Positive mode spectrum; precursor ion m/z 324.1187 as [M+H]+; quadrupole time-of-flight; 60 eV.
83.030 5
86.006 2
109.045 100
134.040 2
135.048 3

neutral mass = 323.1104
formula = C15H18FN3O2S
fragments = 109.045 C7H6F+
smiles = COCC1CN(c2nnc(Cc3ccc(F)cc3)s2)CCO1
